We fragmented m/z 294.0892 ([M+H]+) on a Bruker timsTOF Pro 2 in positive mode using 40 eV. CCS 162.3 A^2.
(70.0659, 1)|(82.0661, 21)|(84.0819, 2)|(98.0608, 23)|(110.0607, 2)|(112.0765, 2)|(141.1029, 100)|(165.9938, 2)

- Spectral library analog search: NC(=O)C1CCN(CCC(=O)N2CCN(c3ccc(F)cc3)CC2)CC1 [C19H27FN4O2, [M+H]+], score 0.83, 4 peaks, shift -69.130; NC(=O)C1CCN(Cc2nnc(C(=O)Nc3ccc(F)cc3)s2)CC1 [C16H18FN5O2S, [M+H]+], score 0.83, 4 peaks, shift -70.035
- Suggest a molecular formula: C11H14F3N3OS
- Exercise: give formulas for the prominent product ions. 141.1029 C7H13N2O+; 98.0608 C5H8NO+; 82.0661 C5H8N+
- SMILES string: CNC(=O)C1CCN(Cc2ncc(C(F)(F)F)s2)C1
